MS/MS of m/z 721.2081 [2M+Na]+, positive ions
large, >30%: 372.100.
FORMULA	C16H19N3O4S
INSTRUMENT	Bruker timsTOF Pro 2
COLLISION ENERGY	20 eV
CCS	241.9
